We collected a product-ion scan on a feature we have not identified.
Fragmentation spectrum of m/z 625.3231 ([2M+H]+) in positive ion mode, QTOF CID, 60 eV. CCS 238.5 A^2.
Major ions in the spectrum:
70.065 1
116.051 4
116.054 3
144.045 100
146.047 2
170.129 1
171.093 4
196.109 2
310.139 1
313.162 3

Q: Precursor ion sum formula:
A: C34H41N8O4+
Q: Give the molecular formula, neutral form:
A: C17H20N4O2
Q: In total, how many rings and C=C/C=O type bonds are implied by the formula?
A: 10
Q: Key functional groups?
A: amide, urea, benzene ring, indole, piperidine
Q: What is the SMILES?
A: N1(C(=O)c2ccc3[nH]ccc3c2)CCCC(N2CCNC2=O)C1
